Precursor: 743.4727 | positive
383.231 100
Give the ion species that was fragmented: [2M+Na]+
Molecular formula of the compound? C21H32N2O3
Q: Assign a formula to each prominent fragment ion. 383.231 C21H32N2NaO3+
Instrument: Bruker timsTOF Pro 2
Which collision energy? 40 eV
Collision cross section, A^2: 261.2
